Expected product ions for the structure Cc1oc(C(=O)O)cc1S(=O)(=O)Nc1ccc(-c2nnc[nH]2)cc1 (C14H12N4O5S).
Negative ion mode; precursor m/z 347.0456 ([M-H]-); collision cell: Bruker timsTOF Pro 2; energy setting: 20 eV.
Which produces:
medium: 347.0454
strong: 144.9967 158.0601 303.0569
